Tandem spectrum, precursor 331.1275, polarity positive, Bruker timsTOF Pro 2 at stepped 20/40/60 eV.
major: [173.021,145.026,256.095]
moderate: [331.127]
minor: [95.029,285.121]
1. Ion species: [M+H]+
2. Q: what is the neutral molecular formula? C15H17F3N2O3
3. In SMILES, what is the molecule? CC1(NCC(=O)O)CCN(C(=O)c2cccc(C(F)(F)F)c2)C1
